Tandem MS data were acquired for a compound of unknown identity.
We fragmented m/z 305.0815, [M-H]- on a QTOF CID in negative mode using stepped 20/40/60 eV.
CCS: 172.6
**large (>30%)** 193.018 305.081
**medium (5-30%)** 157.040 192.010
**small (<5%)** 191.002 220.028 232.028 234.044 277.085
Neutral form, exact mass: 306.0884
State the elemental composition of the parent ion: C14H14ClN4O2-
Interpreted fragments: 234.044 C11H9ClN3O-; 193.018 C9H6ClN2O-; 157.040 C9H5N2O-
What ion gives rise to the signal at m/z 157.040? C9H5N2O-
How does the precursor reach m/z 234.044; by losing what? C3H5NO
State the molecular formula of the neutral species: C14H15ClN4O2
Double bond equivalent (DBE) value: 9
Functional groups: lactam; tertiary amine; benzene ring; piperazine; pyrimidine; aryl chloride
Predicted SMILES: CN1CCN(Cc2nc3ccc(Cl)cc3c(=O)[nH]2)CC1=O
Which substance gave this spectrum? 6-chloro-2-[(4-methyl-3-oxopiperazin-1-yl)methyl]-3,4-dihydroquinazolin-4-one
